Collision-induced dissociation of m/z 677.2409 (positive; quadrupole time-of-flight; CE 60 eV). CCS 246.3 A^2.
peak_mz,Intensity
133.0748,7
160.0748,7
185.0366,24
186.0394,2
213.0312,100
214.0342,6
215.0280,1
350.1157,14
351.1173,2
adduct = [2M+Na]+
formula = C14H21N3O4S
smiles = O=C1NCCCCC1NS(=O)(=O)N1CCCC1c1ccco1
